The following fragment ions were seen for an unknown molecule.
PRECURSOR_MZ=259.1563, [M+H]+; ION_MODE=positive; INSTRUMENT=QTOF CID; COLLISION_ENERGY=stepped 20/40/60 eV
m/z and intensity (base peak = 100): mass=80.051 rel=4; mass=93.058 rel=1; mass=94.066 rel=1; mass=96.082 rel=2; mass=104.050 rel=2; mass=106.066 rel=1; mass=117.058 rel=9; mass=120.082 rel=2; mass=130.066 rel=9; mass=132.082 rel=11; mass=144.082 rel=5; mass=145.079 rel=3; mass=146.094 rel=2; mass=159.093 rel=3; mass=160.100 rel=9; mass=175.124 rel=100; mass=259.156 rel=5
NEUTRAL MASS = 258.1481
PRECURSOR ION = C14H19N4O+
FRAGMENTS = 175.124 C11H15N2+, 160.100 C10H12N2+, 132.082 C9H10N+, 130.066 C9H8N+, 117.058 C8H7N+
FORMULA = C14H18N4O
RDBE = 8
GROUPS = tertiary amine; pyridine; piperidine
SMILES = Cc1nnc(CN2CCC(c3ccncc3)CC2)o1
